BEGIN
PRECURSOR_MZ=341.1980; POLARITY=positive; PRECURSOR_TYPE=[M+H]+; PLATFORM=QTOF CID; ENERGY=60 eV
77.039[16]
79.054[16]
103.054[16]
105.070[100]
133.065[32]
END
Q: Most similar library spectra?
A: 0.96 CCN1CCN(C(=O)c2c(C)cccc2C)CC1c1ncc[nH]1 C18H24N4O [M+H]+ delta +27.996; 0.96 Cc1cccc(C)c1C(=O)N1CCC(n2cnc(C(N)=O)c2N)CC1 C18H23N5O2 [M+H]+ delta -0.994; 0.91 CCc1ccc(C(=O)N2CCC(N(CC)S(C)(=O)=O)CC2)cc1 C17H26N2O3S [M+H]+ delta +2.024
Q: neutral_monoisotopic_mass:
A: 340.1899
Q: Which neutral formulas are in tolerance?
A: C14H27F3N4S (-0.4 ppm), C19H24N4O2 (+2.3 ppm), C12H29FN6S2 (+8.3 ppm), C17H34Cl2O2 (-8.4 ppm); 37 CHNOPSFCl formulas within 10 ppm
Q: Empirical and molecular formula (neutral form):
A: C19H24N4O2
Q: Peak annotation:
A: 133.065 C9H9O+, 105.070 C8H9+, 103.054 C8H7+, 77.039 C6H5+
Q: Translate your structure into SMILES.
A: Cc1cccc(C(=O)N2CCN(Cc3noc(C4CC4)n3)CC2)c1C
